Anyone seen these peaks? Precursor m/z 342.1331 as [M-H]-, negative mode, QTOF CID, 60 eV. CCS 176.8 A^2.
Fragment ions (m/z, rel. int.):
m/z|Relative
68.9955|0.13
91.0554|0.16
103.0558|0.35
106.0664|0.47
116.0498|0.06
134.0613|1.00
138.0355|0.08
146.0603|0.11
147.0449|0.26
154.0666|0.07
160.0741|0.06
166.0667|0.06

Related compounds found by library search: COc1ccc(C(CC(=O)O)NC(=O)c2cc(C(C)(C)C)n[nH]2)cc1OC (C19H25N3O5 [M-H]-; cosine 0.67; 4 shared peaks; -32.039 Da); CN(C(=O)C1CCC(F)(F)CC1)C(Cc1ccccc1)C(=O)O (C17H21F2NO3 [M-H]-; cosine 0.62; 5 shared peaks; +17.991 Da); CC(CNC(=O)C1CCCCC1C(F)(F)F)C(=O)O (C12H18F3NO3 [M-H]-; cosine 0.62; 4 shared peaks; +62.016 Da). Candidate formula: C17H20F3NO3. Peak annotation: 134.0613 C8H8NO-; 106.0664 C7H8N-; 103.0558 C8H7-. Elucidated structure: O=C(O)C(Cc1ccccc1)NC(=O)C1CCCCC1C(F)(F)F.
